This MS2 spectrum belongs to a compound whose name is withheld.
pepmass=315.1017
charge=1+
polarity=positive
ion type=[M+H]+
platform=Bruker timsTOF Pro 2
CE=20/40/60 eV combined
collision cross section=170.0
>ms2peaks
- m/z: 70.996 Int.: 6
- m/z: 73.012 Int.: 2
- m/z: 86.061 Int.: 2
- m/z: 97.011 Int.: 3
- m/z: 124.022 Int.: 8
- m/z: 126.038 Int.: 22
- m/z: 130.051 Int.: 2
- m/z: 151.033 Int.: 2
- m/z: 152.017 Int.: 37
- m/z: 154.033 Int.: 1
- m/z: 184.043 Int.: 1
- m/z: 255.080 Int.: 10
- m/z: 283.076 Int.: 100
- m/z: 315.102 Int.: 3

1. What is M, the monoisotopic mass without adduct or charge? 314.0936
2. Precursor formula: C13H19N2O5S+
3. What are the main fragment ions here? 283.076 C12H15N2O4S+; 152.017 C7H6NOS+; 126.038 C6H8NS+
4. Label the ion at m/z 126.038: C6H8NS+
5. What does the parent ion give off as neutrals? CH4O (methanol) to 283.076
6. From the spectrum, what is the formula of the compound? C13H18N2O5S
7. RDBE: 6
8. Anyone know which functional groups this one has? carboxylic acid; amide; methoxy; morpholine; thiazole
9. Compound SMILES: C(=O)(O)C1CN(C(=O)c2sc(C(C)OC)nc2C)CCO1
